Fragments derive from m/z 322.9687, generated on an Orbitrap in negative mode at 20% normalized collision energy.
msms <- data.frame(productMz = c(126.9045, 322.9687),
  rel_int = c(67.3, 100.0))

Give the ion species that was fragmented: [M-H]-
How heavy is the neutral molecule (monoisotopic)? 323.9760
Which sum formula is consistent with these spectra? C12H9IN2O
Annotated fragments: 126.9045 I-
What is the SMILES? O=C(Nc1cccnc1)c1cccc(I)c1
Name: 3-iodo-N-(pyridin-3-yl)benzamide
